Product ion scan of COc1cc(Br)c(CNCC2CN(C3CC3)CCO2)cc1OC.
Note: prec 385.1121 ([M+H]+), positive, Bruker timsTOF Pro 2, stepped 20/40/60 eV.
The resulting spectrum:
228.9867 / 1.00
107.0496 / 0.14
184.9604 / 0.11
128.1077 / 0.05
385.1133 / 0.05
135.0445 / 0.04
212.9550 / 0.03
150.0687 / 0.03
77.0389 / 0.03
213.9629 / 0.03
79.0546 / 0.03
183.9524 / 0.02
